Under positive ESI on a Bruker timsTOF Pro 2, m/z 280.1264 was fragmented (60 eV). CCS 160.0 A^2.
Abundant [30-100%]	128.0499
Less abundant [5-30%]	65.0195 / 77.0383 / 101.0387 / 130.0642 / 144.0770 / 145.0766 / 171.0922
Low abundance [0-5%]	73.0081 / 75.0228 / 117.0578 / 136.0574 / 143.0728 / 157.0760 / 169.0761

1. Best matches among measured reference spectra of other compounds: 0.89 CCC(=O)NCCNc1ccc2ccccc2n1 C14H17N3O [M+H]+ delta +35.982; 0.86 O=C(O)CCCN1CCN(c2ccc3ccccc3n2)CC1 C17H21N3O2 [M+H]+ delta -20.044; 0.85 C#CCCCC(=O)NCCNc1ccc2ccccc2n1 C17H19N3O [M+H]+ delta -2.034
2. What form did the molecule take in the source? [M+H]+
3. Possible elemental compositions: C9H21N5OS2 (+1.3 ppm), C14H15F2N3O (+2.9 ppm), C13H20ClF2NO (-3.7 ppm), C17H14FN3 (+7.0 ppm), C7H12F3N9 (+8.4 ppm); 20 CHNOPSFCl formulas within 10 ppm
4. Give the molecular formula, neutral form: C14H15F2N3O
5. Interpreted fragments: 171.0922 C11H11N2+; 130.0642 C9H8N+; 128.0499 C9H6N+; 77.0383 C6H5+; 65.0195 C2H3F2+
6. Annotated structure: CC(F)(F)C(=O)NCCNc1ccc2ccccc2n1
